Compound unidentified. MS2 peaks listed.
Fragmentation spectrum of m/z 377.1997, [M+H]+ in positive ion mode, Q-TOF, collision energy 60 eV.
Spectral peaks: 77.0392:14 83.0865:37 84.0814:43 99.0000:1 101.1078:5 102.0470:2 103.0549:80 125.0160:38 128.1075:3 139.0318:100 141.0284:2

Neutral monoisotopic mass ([M+H]+): 377.1997 - 1.0073 = 376.1924 Da
65 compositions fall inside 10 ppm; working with C21H29ClN2O2 (+1.8 ppm; RDBE 8).
Explaining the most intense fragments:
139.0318 C8H8Cl+, loss of C13H22N2O2
125.0160 C7H6Cl+, loss of C14H24N2O2; chlorobenzyl
103.0549 C8H7+, loss of C13H23ClN2O2
101.1078 C5H13N2+, loss of C16H17ClO2
84.0814 C5H10N+, loss of C16H20ClNO2; tetrahydropyridinium (piperidine type)
83.0865 C6H11+, loss of C15H19ClN2O2
77.0392 C6H5+, loss of C15H25ClN2O2; phenyl
Rough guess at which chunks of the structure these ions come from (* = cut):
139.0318 *CCc1ccccc1Cl
125.0160 *Cc1ccccc1Cl
103.0549 *CCc1ccccc1*
101.1078 *NC1CCN(*)CC1
These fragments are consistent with N-{1-[3-(2-chlorophenyl)propanoyl]piperidin-4-yl}cyclohexanecarboxamide, C21H29ClN2O2 (C1CCCCC1C(=O)NC1CCN(C(=O)CCc2ccccc2Cl)CC1).
